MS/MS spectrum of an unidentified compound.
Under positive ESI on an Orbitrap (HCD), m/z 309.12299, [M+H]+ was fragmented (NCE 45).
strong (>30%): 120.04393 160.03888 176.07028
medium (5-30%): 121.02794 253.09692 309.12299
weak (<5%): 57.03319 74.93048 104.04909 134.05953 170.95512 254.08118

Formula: C18H16N2O3
Groups: amide, benzene ring
Smiles: CCC(=O)Nc1ccc(-c2nc3c(C)cccc3c(=O)o2)cc1
